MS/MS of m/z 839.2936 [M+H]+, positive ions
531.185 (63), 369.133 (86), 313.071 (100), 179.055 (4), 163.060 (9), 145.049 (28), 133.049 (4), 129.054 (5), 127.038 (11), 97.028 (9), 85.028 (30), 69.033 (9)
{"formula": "C39H50O20", "precursor_ion": "C39H51O20+", "fragments": "531.185 C27H31O11+, 369.133 C21H21O6+, 145.049 C6H9O4+, 127.038 C6H7O3+, 85.028 C4H5O2+", "np_class": "Shikimates and Phenylpropanoids / Flavonoids", "groups": "phenol; alcohol; methoxy; glycoside; benzene ring; prenyl", "smiles": "COc1ccc(-c2oc3c(CC=C(C)C)c(OC4OC(CO)C(O)C(O)C4O)cc(O)c3c(=O)c2OC2OC(C)C(O)C(OC3OC(CO)C(O)C(O)C3O)C2O)cc1", "name": "Epimedin A1", "instrument": "Orbitrap ID-X", "collision_energy": "stepped or merged NCE 15/20/60"}
